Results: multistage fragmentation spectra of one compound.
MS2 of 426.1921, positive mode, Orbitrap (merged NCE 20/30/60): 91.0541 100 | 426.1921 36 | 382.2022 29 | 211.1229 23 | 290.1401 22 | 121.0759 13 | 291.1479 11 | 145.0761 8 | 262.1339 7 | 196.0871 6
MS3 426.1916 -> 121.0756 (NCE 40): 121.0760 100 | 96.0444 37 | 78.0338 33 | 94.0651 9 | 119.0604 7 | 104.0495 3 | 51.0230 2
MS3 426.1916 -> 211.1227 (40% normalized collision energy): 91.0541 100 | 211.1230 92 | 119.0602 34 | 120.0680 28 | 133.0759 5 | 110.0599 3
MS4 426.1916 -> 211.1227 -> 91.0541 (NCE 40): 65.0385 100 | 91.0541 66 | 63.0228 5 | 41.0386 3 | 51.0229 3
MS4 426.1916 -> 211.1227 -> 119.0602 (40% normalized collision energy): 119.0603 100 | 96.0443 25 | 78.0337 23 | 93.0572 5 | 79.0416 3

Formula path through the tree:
C25H24N5O2+ -(C18H15N3O2)-> C7H9N2+
1. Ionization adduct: [M+H]+
2. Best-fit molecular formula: C25H23N5O2
3. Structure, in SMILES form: c1(COC(=O)c2nc3ccccc3nc2N2CCN(c3ccccn3)CC2)ccccc1
4. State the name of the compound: BENZYL 3-[4-(PYRIDIN-2-YL)PIPERAZIN-1-YL]QUINOXALINE-2-CARBOXYLATE
